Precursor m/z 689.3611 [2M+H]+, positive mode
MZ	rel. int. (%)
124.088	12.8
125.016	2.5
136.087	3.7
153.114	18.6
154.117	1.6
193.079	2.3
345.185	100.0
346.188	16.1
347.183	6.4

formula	C19H25ClN4
fragments	153.114 C7H13N4+, 136.087 C7H10N3+, 124.088 C6H10N3+
diagnostic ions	125.016 = chlorobenzyl
smiles	Clc1cccc(C(NCc2nnc3n2CCCC3)C2CCCC2)c1
instrument	Bruker timsTOF Pro 2
collision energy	stepped 20/40/60 eV
ccs	260.7
